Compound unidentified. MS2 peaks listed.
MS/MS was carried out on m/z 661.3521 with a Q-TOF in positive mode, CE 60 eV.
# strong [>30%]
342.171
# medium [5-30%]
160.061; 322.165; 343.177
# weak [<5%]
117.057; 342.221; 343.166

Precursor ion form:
[2M+Na]+
Neutral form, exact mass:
319.1808
Deduce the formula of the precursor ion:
C32H44F2N10NaO2+
Molecular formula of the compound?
C16H22FN5O
Count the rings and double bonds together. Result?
8
Functional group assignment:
amide; tertiary amine; pyrrolidine; pyrazole
Top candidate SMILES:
Cc1[nH]ccc1C(=O)NCC1CC(F)CN1Cc1ccnn1C
